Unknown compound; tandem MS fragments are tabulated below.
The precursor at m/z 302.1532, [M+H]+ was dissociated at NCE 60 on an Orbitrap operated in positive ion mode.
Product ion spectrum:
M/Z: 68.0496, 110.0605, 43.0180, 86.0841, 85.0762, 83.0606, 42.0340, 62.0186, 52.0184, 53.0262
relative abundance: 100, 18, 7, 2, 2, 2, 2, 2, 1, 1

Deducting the [M+H]+ adduct from the precursor gives 302.1532 - 1.0073 = 301.1459 Da.
Of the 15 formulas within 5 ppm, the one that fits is C13H23N3O3S (-0.3 ppm, RDBE 4).
Explaining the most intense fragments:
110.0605 C6H8NO+, loss of C7H16N2O2S
68.0496 C4H6N+, loss of C9H18N2O3S
Candidate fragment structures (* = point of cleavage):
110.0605 *Cc1c(C)noc1C
Spectrum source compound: CCCS(=O)(=O)N1CCN(Cc2c(C)noc2C)CC1, C13H23N3O3S.
